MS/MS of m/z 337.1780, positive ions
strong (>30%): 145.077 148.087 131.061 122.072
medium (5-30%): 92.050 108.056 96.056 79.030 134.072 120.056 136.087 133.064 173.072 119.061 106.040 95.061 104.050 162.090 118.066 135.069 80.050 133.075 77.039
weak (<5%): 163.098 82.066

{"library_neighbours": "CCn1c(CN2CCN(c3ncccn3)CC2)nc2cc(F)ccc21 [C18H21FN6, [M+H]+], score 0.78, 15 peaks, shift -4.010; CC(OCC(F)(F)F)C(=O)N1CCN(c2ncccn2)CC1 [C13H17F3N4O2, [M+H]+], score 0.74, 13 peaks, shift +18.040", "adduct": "[M+H]+", "neutral_mass": "336.1699", "candidate_formulas": "C10H22ClFN10 (+1.7 ppm), C18H20N6O (+2.6 ppm), C10H24N8O3S (+4.5 ppm), C13H26FN4O3P (-5.7 ppm), C16H30Cl2N2O (-8.3 ppm); 39 CHNOPSFCl formulas within 10 ppm", "formula": "C18H20N6O", "smiles": "Cc1nc2ccccc2n1CC(=O)N1CCN(c2ncccn2)CC1", "instrument": "Bruker timsTOF Pro 2", "collision_energy": "60 eV", "ccs": "184.3"}
